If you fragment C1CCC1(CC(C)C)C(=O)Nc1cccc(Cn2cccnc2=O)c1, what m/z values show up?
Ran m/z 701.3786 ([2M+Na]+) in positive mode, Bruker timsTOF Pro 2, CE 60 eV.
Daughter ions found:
Major [over 30%]: 362.1846
Moderate [5 to 30%]: 128.0719; 334.1534
Minor [up to 5%]: 218.0742
